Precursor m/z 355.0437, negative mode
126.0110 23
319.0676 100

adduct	[M+Cl]-
neutral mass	320.0750
formula	C16H17ClN2OS
neutral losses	ClH (hydrogen chloride) to 319.0676
smiles	COc1ccc(CCNC(=S)Nc2cccc(Cl)c2)cc1
name	1-(3-chlorophenyl)-3-[2-(4-methoxyphenyl)ethyl]thiourea
instrument	Orbitrap ID-X
collision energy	NCE 20%
